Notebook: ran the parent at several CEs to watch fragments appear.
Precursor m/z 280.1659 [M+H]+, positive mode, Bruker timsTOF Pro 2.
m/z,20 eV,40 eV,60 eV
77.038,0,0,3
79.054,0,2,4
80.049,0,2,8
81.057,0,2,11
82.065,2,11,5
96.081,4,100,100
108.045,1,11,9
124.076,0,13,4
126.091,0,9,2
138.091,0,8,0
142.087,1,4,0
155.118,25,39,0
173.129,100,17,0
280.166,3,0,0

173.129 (C8H17N2O2+) rules the low-energy spectrum, and 96.081 (C6H10N+) rules the high-energy one.
FORMULA	C14H21N3O3
NAME	2-[3-hydroxy-1-(3-methyl-1H-pyrrole-2-carbonyl)piperidin-3-yl]-N-methylacetamide
SMILES	CNC(=O)CC1(O)CCCN(C(=O)c2[nH]ccc2C)C1
